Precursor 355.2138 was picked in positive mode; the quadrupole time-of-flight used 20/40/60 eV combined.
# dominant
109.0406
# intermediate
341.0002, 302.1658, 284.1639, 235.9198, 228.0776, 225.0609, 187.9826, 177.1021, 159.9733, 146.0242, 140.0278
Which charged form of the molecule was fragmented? [M+H]+. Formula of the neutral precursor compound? C20H26N4O2. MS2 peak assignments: 228.0776 C12H10N3O2+, 177.1021 C10H13N2O+, 146.0242 C8H4NO2+, 109.0406 C5H5N2O+. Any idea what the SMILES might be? C(C)(C)NC(=O)c1ccccc1NC(=O)c1cnn(C2CCCC2)c1C.
